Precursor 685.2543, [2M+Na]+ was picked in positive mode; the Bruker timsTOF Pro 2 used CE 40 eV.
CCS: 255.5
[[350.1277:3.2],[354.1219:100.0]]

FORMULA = C20H17N3O2
FRAGMENTS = 354.1219 C20H17N3NaO2+
RDBE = 14
